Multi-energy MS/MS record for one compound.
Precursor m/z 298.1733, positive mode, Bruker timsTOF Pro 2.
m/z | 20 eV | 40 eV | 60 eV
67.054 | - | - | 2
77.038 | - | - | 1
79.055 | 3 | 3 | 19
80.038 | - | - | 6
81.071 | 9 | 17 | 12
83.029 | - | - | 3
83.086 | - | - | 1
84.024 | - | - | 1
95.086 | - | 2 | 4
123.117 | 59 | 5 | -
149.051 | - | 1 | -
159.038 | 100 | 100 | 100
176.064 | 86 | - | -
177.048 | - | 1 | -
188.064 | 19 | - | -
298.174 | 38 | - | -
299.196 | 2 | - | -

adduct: [M+H-H2O]+
fragments: 188.064 C7H8F2N3O+; 176.064 C6H8F2N3O+; 159.038 C6H5F2N2O+; 123.117 C9H15+; 81.071 C6H9+; 79.055 C6H7+
formula: C15H23F2N3O2
smiles: Cn1nc(C(=O)NCC2(O)CCC(C)(C)CC2)cc1C(F)F
